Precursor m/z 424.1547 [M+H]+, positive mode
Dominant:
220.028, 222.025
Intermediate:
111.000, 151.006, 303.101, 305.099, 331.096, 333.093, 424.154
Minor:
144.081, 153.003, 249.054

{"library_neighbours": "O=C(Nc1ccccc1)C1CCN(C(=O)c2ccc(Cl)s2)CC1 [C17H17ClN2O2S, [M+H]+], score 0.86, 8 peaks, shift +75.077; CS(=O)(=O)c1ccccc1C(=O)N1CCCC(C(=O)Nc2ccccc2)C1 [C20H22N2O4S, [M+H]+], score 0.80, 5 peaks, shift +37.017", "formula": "C22H22ClN5O2", "groups": "amide; benzene ring; piperidine; aryl chloride", "smiles": "Cc1nn(-c2cccc(Cl)c2)nc1C(=O)N1CCC(C(=O)Nc2ccccc2)CC1", "instrument": "Bruker timsTOF Pro 2", "collision_energy": "stepped 20/40/60 eV", "ccs": "203.6"}
